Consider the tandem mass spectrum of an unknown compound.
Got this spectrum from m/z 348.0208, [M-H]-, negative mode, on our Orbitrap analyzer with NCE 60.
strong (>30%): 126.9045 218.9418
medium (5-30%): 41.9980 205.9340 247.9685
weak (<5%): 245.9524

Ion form [M-H]-; neutral M computed as 348.0208 + 1.0073 = 349.0281.
The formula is C11H16IN3O2 (-1.9 ppm, RDBE 5).
Fragment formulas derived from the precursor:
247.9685 C6H7IN3-, loss of a Boc group, as isobutene + CO2 (C5H8O2)
218.9418 C5H4IN2-, loss of C6H11NO2
205.9340 C4H3IN2-, loss of C7H12NO2
126.9045 I-, loss of C11H15N3O2; iodide
41.9980 CNO-, loss of C10H15IN2O; cyanate
Portions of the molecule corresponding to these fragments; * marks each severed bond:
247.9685 *N1CCc2nc(I)[nH]c2C1
Conclusion: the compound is CC(C)(C)OC(=O)N1CCc2nc(I)[nH]c2C1, formula C11H16IN3O2.
